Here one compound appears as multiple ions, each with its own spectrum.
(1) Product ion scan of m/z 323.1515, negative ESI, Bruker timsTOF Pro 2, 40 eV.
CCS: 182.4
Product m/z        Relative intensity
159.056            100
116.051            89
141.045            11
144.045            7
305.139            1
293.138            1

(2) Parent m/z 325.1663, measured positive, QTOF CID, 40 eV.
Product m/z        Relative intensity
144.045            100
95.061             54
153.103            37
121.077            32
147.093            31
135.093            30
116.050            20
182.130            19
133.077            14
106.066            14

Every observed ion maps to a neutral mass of 324.1588 from 323.1515 as [M-H]-; 324.1590 from 325.1663 as [M+H]+.
1. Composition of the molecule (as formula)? C18H20N4O2
2. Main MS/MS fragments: from the [M-H]- precursor, 159.056 C9H7N2O-, 144.045 C9H6NO-, 141.045 C9H5N2-, 116.051 C8H6N-
3. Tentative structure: Cn1cc(C2CN(C(=O)c3cc4ccccc4[nH]3)CC2CO)cn1
4. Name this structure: [(3S,4R)-1-(1H-indole-2-carbonyl)-4-(1-methyl-1H-pyrazol-4-yl)pyrrolidin-3-yl]methanol
